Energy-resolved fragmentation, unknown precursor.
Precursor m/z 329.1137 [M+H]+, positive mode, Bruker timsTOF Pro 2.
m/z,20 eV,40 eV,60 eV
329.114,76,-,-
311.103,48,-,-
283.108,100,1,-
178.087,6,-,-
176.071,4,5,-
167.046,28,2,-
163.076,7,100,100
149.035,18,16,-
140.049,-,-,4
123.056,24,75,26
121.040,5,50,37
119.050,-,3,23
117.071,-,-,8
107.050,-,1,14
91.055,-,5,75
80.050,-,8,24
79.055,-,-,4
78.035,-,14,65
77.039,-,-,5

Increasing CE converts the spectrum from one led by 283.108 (C16H15N2O3+) to one led by 163.076 (C10H11O2+).
Formula	C17H16N2O5
Smiles	CC(NC(=O)c1ccc(C(=O)O)nc1)c1ccc2c(c1)OCCO2
